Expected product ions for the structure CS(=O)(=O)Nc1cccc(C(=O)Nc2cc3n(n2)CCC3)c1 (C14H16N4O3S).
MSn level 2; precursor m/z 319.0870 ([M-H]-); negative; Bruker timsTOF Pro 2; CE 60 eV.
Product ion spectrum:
Medium (5-30%): m/z 239.0953 [C13H11N4O-]	215.0918	187.0957	160.0509	148.0489	117.0468 [C7H5N2-]	107.0606 [C6H7N2-]	76.9722 [CHO2S-]	63.9631 [O2S-]
Tall (above 30% of base peak): m/z 148.0535	145.0416	90.0361 [C6H4N-]
